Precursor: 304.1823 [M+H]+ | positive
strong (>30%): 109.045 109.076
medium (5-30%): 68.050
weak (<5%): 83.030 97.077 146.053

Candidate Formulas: C17H22FN3O (+1.1 ppm), C7H20F3N9O (+2.4 ppm), C15H27FNO2P (-4.4 ppm), C10H19F2N9 (+6.2 ppm); 15 CHNOPSFCl formulas within 10 ppm
Formula: C17H22FN3O
Diagnostic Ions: 109.045 = fluorobenzyl
Smiles: Cc1nc(CNC(=O)CC(C)Cc2cccc(F)c2)[nH]c1C
Instrument: Bruker timsTOF Pro 2
Collision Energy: 60 eV
Ccs: 168.1
